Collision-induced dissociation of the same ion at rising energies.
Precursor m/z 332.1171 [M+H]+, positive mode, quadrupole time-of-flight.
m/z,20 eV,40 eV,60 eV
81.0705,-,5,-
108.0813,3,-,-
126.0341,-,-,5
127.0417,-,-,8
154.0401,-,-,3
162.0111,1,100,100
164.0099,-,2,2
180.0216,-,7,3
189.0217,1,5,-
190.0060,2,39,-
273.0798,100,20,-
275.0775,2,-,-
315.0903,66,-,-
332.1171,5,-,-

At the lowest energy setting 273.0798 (C15H14ClN2O+) is the base peak; at the highest, 162.0111 (C9H5ClN+) is.
FRAGMENTS: 315.0903 C17H16ClN2O2+; 273.0798 C15H14ClN2O+; 190.0060 C10H5ClNO+; 162.0111 C9H5ClN+
FORMULA: C17H18ClN3O2
SMILES: O=C(N)CC1CCCCN1C(=O)c1nc2ccccc2cc1Cl
NAME: 2-[1-(3-chloroquinoline-2-carbonyl)piperidin-2-yl]acetamide
